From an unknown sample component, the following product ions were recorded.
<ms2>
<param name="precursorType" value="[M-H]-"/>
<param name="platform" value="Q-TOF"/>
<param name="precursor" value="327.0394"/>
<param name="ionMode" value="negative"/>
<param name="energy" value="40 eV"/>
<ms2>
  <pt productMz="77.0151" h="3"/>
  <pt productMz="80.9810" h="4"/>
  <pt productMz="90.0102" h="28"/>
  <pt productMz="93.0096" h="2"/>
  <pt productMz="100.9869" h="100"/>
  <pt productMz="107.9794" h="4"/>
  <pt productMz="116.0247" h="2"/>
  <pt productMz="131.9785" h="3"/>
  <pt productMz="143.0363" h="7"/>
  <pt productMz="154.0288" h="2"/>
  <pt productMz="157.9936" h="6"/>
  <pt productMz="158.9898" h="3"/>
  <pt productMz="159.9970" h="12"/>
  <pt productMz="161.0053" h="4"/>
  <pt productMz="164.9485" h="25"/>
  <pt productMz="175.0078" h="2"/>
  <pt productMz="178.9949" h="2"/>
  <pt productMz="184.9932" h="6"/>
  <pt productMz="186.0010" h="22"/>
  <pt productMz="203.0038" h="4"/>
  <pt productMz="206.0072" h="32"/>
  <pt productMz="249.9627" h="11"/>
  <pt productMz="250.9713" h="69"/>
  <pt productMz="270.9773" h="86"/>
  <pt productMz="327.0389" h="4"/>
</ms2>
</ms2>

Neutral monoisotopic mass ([M-H]-): 327.0394 + 1.0073 = 328.0467 Da
Of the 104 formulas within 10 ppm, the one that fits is C12H13FN4O2S2 (+0.9 ppm, RDBE 8).
Proposed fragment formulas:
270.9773 C8H4FN4O2S2-, loss of butene (C4H8)
250.9713 C8H3N4O2S2-, loss of C4H9F
249.9627 C8H2N4O2S2-, loss of C4H10F
164.9485 C4H2FO2S2-, loss of C8H10N4
100.9869 C4H2FS-, loss of C8H10N4O2S
90.0102 C4N3-, loss of C8H12FNO2S2
80.9810 C4HS-, loss of C8H11FN4O2S
Suggested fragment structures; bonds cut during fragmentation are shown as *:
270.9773 *n1cc(C#N)c(NS(=O)(=O)c2sccc2F)n1
250.9713 *c1ccsc1S(=O)(=O)Nc1nn(*)cc1C#N
249.9627 *c1ccsc1S(=O)(=O)Nc1nn(*)cc1C#N
164.9485 *S(=O)(=O)c1sccc1F
It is N-(1-tert-butyl-4-cyano-1H-pyrazol-3-yl)-3-fluorothiophene-2-sulfonamide, C12H13FN4O2S2; SMILES string S(=O)(=O)(Nc1nn(C(C)(C)C)cc1C#N)c1sccc1F.
